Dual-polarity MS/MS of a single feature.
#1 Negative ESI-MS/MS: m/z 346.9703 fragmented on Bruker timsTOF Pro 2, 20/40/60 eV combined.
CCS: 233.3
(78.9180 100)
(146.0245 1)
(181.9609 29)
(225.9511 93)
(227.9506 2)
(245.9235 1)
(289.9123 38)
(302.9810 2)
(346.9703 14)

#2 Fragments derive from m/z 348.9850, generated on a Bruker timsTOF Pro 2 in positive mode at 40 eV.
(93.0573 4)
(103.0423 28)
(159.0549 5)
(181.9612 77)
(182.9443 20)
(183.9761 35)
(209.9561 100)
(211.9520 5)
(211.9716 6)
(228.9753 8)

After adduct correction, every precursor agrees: 347.9776 from 346.9703 as [M-H]-, 347.9777 from 348.9850 as [M+H]+.
Formula	C11H13BrN2O4S
Fragments	from the [M+H]+ precursor, 209.9561 C8H5BrNO+, 183.9761 C7H7BrN+, 182.9443 C7H4BrO+, 181.9612 C7H5BrN+, 103.0423 C7H5N+
Smiles	Cc1c(Br)cc(NS(=O)(=O)N2CCC2)cc1C(=O)O
